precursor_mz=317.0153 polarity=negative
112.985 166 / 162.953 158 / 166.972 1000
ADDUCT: [M-H]-
FORMULA: C15H11ClN2O2S
RDBE: 11
GROUPS: amide; benzene ring; furan; thiophene; aryl chloride
SMILES: N(N=C(C)c1ccco1)C(=O)c1sc2ccccc2c1Cl
INSTRUMENT: Orbitrap ID-X
COLLISION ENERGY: NCE 30
